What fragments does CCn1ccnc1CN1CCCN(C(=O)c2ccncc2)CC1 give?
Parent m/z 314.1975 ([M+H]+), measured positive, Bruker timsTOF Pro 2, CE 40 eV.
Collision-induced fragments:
81.0446 ... 19, 106.0286 ... 8, 109.0762 ... 100, 163.0867 ... 5, 175.0870 ... 55, 218.1292 ... 4
Ion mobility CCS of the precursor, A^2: 174.5
